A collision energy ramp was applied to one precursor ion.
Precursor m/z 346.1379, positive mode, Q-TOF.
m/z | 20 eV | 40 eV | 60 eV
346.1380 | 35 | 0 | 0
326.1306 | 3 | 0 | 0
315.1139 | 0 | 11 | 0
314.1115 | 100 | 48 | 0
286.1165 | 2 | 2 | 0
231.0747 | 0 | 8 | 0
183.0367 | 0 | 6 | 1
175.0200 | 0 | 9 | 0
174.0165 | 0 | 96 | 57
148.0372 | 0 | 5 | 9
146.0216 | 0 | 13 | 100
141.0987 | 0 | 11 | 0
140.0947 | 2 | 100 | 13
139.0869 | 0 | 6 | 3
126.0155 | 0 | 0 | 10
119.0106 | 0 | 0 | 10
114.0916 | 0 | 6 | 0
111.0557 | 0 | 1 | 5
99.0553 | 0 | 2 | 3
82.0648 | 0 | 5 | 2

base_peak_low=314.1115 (C14H15F3N3O2+); base_peak_high=146.0216 (C6H3F3N+)
ADDUCT: [M+H]+
FRAGMENTS: 314.1115 C14H15F3N3O2+, 174.0165 C7H3F3NO+, 146.0216 C6H3F3N+, 140.0947 C7H12N2O+
FORMULA: C15H18F3N3O3
SMILES: COCCN1CCCN(C(=O)c2ccncc2C(F)(F)F)CC1=O
